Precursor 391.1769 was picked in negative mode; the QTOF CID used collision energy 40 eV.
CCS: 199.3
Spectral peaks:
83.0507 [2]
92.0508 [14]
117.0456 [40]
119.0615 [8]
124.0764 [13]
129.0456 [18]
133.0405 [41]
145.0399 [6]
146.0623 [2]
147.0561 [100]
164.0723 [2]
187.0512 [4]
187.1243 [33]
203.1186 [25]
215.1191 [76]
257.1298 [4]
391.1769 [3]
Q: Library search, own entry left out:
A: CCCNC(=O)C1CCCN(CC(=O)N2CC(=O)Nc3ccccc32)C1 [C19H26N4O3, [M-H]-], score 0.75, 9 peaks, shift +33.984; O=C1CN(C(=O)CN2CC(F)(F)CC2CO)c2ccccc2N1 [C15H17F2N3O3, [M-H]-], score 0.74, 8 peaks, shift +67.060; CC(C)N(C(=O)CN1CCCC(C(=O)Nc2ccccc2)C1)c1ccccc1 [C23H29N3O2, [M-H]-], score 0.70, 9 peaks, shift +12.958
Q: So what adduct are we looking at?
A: [M-H]-
Q: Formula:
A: C22H24N4O3
Q: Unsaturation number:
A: 13
Q: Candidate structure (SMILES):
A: O=C1CN(C(=O)CN2CCCC(C(=O)Nc3ccccc3)C2)c2ccccc2N1
Q: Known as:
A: 1-[2-oxo-2-(3-oxo-1,2,3,4-tetrahydroquinoxalin-1-yl)ethyl]-N-phenylpiperidine-3-carboxamide
